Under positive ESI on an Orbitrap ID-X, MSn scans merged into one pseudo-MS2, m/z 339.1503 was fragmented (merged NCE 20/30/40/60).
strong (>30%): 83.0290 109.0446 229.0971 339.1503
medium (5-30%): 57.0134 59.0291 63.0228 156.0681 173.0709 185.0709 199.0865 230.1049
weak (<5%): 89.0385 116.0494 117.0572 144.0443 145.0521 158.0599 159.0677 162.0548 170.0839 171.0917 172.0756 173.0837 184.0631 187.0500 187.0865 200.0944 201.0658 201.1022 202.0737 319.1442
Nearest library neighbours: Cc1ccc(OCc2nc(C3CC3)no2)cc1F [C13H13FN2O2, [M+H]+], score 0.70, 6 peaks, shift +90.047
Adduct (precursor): [M+H]+
Anyone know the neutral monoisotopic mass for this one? 338.1431
Which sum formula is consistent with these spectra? C20H19FN2O2
Deduce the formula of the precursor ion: C20H20FN2O2+
Fragmentation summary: 229.0971 C13H13N2O2+, 199.0865 C12H11N2O+, 109.0446 C7H6F+
Do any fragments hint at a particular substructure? 109.0446 = fluorobenzyl
Degree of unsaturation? 12
Elucidated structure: Fc1ccc(COc2cccc3ccc(N4CCOCC4)nc23)cc1
